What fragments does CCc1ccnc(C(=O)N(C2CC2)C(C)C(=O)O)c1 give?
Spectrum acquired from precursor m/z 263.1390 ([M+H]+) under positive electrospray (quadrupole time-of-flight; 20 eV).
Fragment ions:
+++ (>30%):
84.0808 / 106.0655 / 134.0605 / 263.1396
++ (5-30%):
152.0711 / 217.1340
+ (<5%):
176.1074 / 177.1028
